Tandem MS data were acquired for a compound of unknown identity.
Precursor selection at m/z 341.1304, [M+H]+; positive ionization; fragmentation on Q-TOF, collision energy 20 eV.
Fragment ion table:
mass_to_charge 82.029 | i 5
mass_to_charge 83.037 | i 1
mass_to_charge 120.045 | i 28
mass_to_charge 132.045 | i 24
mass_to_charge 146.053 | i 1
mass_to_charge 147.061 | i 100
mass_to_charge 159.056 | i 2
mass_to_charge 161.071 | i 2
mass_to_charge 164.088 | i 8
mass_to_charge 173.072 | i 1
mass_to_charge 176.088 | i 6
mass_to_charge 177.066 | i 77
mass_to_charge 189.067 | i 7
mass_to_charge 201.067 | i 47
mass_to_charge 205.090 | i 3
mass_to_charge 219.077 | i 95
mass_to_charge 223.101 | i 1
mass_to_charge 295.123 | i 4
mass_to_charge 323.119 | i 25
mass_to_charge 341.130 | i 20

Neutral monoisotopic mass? 340.1223. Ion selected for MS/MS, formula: C19H18FN2O3+. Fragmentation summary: 323.119 C19H16FN2O2+; 295.123 C18H16FN2O+; 219.077 C11H11N2O3+; 205.090 C12H12FNO+; 176.088 C11H11FN+; 164.088 C10H11FN+; 147.061 C10H8F+; 82.029 C4H4NO+. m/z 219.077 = C11H11N2O3+. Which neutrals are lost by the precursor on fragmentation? H2O (water) to 323.119. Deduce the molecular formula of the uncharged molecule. C19H17FN2O3. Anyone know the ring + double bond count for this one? 12. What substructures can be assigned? amide; alcohol; nitrile; benzene ring; pyrrolidine; aryl fluoride. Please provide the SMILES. c1ccc(C#N)c(OCC(=O)N2CC(O)CC2c2cccc(F)c2)c1.
